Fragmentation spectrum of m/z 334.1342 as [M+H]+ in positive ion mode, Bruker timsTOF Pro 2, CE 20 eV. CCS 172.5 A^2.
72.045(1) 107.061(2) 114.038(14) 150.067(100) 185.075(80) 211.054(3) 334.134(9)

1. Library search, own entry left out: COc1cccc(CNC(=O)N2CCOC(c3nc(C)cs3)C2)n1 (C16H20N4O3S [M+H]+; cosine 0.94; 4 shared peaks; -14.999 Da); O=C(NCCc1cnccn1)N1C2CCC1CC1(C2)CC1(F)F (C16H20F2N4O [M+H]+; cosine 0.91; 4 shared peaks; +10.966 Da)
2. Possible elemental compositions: C23H15N3 (+1.0 ppm), C15H19N5O2S (+2.9 ppm), C9H19ClF3N7O (-6.7 ppm); 56 CHNOPSFCl formulas within 10 ppm
3. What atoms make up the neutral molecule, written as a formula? C15H19N5O2S
4. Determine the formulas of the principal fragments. 185.075 C8H13N2OS+, 150.067 C7H8N3O+, 114.038 C5H8NS+
5. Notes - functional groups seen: urea; morpholine; thiazole; pyrimidine
6. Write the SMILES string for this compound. Cc1csc(C2CN(C(=O)NCc3ccnc(C)n3)CCO2)n1
